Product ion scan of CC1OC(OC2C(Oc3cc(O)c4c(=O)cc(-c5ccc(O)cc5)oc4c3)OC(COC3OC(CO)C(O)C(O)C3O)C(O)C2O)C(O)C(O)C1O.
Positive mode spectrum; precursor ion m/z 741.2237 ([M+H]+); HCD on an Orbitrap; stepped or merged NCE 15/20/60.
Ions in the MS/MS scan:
85.0280 28
129.0541 33
153.0177 33
271.0600 999
433.1126 36
579.1701 129
741.2201 31
